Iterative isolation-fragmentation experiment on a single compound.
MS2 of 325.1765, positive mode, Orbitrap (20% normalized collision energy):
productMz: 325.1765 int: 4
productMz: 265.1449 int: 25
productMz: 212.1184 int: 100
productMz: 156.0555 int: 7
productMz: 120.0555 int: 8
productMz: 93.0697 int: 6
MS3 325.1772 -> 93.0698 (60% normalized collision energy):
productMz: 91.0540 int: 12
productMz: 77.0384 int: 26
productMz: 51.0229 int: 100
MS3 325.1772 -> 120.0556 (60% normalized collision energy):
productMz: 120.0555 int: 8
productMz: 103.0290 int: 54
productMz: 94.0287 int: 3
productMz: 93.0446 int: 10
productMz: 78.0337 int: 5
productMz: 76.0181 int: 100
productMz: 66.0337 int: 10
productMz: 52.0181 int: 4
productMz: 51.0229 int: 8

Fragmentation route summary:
C17H21N6O+ -(C10H12N6O)-> C7H9+
C17H21N6O+ -(C11H15N3O)-> C6H6N3+
adduct: [M+H]+
formula: C17H20N6O
smiles: COCc1cn(C2CC3CCC(C2)N3c2ncccc2C#N)nn1
